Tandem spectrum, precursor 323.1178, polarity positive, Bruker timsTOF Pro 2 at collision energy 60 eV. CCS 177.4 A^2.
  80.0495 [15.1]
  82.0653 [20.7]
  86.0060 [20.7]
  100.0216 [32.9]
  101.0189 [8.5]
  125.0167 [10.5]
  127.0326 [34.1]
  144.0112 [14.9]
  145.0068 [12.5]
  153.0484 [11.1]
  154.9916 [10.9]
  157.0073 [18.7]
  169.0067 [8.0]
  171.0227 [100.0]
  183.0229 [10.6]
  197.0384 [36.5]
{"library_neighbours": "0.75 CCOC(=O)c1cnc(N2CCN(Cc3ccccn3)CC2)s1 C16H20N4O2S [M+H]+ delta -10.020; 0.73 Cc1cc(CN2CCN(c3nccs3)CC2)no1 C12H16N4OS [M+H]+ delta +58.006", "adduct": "[M+H]+", "candidate_formulas": "C9H21F2N2O6P (0.0 ppm), C15H24Cl2O3 (+0.8 ppm), C14H18N4O3S (+1.7 ppm), C13H20ClF5O (-5.5 ppm), C10H18N4O8 (-6.0 ppm); 60 CHNOPSFCl formulas within 10 ppm", "formula": "C14H18N4O3S", "precursor_ion": "C14H19N4O3S+", "fragments": "197.0384 C8H9N2O2S+; 127.0326 C5H7N2S+; 100.0216 C4H6NS+", "groups": "ester; tertiary amine; piperazine; thiazole", "smiles": "CCOC(=O)c1cnc(N2CCN(Cc3ccon3)CC2)s1"}
